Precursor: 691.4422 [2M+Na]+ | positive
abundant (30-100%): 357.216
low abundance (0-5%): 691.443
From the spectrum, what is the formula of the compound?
C19H30N2O3
Annotate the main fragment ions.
357.216 C19H30N2NaO3+
Which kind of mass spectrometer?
Bruker timsTOF Pro 2
Which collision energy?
20 eV
CCS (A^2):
263.9
